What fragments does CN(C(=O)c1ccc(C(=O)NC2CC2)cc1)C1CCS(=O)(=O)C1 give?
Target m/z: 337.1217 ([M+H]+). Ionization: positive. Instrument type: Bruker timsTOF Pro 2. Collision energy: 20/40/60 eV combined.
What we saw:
{"moz": [280.0639,188.0713,162.0559,160.0769,159.0685,134.0608,132.0209,123.0918,119.0501,105.0340,104.0261,103.0186,91.0539,81.0452], "intensity": [100,30,4,12,2,2,2,13,6,3,10,3,3,10], "ann": ["C13H14NO4S+","C11H10NO2+","C9H8NO2+","C10H10NO+","C10H9NO+","C8H8NO+","C8H4O2+","","C8H7O+","C7H5O+","C7H4O+","C7H3O+","C7H7+",""]}
